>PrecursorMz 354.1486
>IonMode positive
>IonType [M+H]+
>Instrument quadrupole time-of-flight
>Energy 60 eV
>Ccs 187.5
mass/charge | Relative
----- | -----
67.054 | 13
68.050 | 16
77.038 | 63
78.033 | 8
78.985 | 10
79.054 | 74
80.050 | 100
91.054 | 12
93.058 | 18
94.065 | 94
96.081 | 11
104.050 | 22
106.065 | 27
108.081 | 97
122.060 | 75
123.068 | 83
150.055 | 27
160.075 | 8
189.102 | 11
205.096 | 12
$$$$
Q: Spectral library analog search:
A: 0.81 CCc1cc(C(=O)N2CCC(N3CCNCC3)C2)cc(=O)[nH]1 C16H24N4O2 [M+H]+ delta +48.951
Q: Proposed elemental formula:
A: C16H23N3O4S
Q: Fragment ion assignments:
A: 123.068 C7H9NO+; 122.060 C7H8NO+; 108.081 C7H10N+; 94.065 C6H8N+; 80.050 C5H6N+
Q: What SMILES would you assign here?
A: CCc1cc(C(=O)NC2C3CC2N(CCS(C)(=O)=O)C3)cc(=O)[nH]1
